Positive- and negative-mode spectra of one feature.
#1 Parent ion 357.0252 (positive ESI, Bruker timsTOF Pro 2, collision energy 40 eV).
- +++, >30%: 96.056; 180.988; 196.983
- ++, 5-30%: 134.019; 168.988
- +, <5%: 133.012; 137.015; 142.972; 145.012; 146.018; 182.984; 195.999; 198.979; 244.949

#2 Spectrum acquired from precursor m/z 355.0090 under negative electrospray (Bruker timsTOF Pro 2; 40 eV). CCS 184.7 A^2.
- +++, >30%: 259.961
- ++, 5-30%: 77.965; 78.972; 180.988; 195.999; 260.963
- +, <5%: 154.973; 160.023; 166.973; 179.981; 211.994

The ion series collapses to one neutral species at 356.0179 from 357.0252 as [M+H]+, 356.0163 from 355.0090 as [M-H]-.
FORMULA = C13H13ClN4O2S2
FRAGMENTS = from the [M-H]- precursor, 259.961 C9H7ClNO2S2-, 180.988 C9H6ClS-, 166.973 C8H4ClS-, 77.965 NO2S-
SMILES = Cc1sc2ccc(Cl)cc2c1S(=O)(=O)NC(C)c1nc[nH]n1
NAME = 5-chloro-2-methyl-N-[1-(1H-1,2,4-triazol-3-yl)ethyl]-1-benzothiophene-3-sulfonamide
